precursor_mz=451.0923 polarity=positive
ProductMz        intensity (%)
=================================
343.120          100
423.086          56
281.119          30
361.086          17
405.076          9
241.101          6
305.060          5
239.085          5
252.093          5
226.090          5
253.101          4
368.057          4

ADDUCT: [M+H]+
CANDIDATE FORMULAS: C17H16FN6O6P (-0.6 ppm), C16H26ClF2O6PS (+1.3 ppm), C15H19FN4O9S (-1.5 ppm), C24H19FN2O2S2 (-4.8 ppm); 188 CHNOPSFCl formulas within 5 ppm
FORMULA: C17H16FN6O6P
GROUPS: phosphate; carbamate; benzene ring; pyridine; aryl fluoride
SMILES: Cn1nnc(-c2ccc(-c3ccc(N4CC(COP(=O)(O)O)OC4=O)cc3F)cn2)n1
NAME: Tedizolid phosphate
INSTRUMENT: Orbitrap ID-X
COLLISION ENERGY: NCE 30
